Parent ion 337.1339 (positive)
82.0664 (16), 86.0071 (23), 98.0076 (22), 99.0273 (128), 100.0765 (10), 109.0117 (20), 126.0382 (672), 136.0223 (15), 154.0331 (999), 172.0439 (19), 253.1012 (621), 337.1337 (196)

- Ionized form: [M+H]+
- Candidate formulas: C15H20N4O3S (+3.0 ppm), C12H19ClF2N6O (-3.2 ppm), C11H24Cl2F2N4O (-8.6 ppm); 63 CHNOPSFCl formulas within 10 ppm
- Determine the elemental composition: C15H20N4O3S
- Can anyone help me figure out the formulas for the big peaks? 253.1012 C12H17N2O2S+, 154.0331 C7H8NOS+, 126.0382 C6H8NS+
- Predicted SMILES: COC1CC(c2nc(C)no2)N(C(=O)c2ncsc2C(C)C)C1
- What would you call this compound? 5-[(2R,4S)-4-methoxy-1-[5-(propan-2-yl)-1,3-thiazole-4-carbonyl]pyrrolidin-2-yl]-3-methyl-1,2,4-oxadiazole
- Which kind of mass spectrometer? Bruker timsTOF Pro 2
- Collision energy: 20/40/60 eV combined
- CCS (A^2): 173.8
